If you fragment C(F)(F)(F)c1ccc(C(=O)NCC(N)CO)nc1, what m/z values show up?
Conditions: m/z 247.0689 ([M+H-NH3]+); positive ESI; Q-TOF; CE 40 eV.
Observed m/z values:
[(96.0234;0.15)|(126.0141;0.04) C6H2F2N+|(146.0167;0.25)|(146.0212;1.00) C6H3F3N+|(146.0262;0.19)|(174.0135;0.07)|(203.0349;0.19)]
